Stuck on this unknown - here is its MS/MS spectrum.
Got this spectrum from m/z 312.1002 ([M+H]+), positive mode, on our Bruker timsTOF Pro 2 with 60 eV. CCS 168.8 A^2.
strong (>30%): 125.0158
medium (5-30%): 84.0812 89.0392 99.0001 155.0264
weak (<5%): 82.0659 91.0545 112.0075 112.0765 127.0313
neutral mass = 311.0924
precursor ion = C15H19ClNO4+
fragments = 155.0264 C8H8ClO+, 125.0158 C7H6Cl+, 99.0001 C5H4Cl+, 89.0392 C7H5+, 84.0812 C5H10N+
diagnostic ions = 125.0158 = chlorobenzyl, 91.0545 = benzyl/tropylium
formula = C15H18ClNO4
rdbe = 7
groups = carboxylic acid; amide; methoxy; benzene ring; pyrrolidine; aryl chloride
smiles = C1CC(C)(C(=O)O)CN1C(=O)Cc1cc(Cl)ccc1OC
name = 1-[2-(5-chloro-2-methoxyphenyl)acetyl]-3-methylpyrrolidine-3-carboxylic acid
